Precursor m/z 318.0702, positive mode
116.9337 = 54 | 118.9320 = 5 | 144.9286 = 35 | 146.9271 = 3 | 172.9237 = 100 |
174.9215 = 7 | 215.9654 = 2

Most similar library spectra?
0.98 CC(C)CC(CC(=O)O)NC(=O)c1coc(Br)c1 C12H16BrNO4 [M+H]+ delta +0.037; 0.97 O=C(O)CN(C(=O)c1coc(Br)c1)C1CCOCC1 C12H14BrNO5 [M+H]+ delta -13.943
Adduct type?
[M+H]+
What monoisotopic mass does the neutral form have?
317.0627
Q: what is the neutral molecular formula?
C13H20BrNO3
Annotate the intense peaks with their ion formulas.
172.9237 C5H2BrO2+, 144.9286 C4H2BrO+, 116.9337 C3H2Br+
Key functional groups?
amide, methoxy, furan, aryl bromide
Deduced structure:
CCC(CC)N(CCOC)C(=O)c1coc(Br)c1
Instrument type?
Bruker timsTOF Pro 2
Which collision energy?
60 eV
CCS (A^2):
162.5
